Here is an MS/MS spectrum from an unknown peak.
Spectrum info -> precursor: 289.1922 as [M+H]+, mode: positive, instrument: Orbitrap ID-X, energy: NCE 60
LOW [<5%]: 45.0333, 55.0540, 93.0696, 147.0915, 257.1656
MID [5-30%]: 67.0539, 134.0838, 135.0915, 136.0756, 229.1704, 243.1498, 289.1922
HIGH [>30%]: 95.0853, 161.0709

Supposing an [M+H]+ ion, M works out to 289.1922 - 1.0073 = 288.1849 Da.
How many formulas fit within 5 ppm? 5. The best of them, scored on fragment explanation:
C14H25FN2O3 0.0 ppm, 38%
C10H24N8S +1.6 ppm, 46%
C15H29O3P -1.8 ppm, 38%
C16H29ClO2 -2.4 ppm, 31%
C17H24N2O2 +4.0 ppm, 100%
Assigning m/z 161.0709 as C9H9N2O+ works for C17H24N2O2; the same peak has no subformula in C10H24N8S.
The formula C17H24N2O2 best accounts for the observed fragments, at +4.0 ppm and RDBE 7.
Assign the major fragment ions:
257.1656 C16H21N2O+, loss of methanol (CH4O)
243.1498 C15H19N2O+, loss of C2H6O
229.1704 C15H21N2+, loss of C2H4O2
161.0709 C9H9N2O+, loss of C8H16O
136.0756 C8H10NO+, loss of C9H15NO
135.0915 C8H11N2+, loss of C9H14O2
134.0838 C8H10N2+, loss of C9H15O2
95.0853 C7H11+, loss of C10H14N2O2
67.0539 C5H7+, loss of C12H18N2O2
Fragment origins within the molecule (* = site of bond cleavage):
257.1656 *CC1(C(=O)Nc2cnc3c(c2)CCC3)CCCCC1
243.1498 *C1(C(=O)Nc2cnc3c(c2)CCC3)CCCCC1
161.0709 *C(=O)Nc1cnc2c(c1)CCC2
136.0756 *CC1(C(=O)N*)CCCCC1
Structure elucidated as COCC1(C(=O)Nc2cnc3c(c2)CCC3)CCCCC1; its formula is C17H24N2O2.
Closely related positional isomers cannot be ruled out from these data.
